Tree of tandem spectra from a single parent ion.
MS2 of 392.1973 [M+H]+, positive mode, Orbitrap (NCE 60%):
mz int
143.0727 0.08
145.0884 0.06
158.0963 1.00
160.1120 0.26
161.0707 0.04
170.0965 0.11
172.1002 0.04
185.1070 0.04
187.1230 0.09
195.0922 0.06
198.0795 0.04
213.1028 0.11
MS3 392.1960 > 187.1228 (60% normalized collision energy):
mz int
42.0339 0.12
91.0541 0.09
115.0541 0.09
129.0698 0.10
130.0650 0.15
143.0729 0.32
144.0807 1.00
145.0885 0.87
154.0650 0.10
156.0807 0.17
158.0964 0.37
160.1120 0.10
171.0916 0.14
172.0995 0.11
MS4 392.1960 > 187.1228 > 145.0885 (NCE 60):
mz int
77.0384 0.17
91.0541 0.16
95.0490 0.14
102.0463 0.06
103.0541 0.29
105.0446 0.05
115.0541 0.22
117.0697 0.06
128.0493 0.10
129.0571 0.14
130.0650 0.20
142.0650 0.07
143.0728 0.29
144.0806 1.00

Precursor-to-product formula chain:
C23H26N3O3+ -(C11H11NO3)-> C12H15N2+ -(C2H4N)-> C10H11N+
Formula: C23H25N3O3
Smiles: CCOC(=O)Cc1ccc(NC(=O)N2CCc3cn(C)c4cccc(c34)C2)cc1
Name: ETHYL 2-(4-{[(1-METHYL-1,3,4,6-TETRAHYDRO-5H-AZEPINO[5,4,3-CD]INDOL-5-YL)CARBONYL]AMINO}PHENYL)ACETATE
